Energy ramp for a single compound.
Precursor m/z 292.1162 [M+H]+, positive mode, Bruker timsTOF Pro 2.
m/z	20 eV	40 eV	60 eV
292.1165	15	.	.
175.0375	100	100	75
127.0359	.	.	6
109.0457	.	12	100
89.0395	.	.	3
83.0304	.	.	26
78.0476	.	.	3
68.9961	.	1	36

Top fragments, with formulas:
175.0375 C8H6F3O+
Based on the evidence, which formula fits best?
C13H16F3NO3
Give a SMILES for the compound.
CN(Cc1ccc(OC(F)(F)F)cc1)C1COCC1O
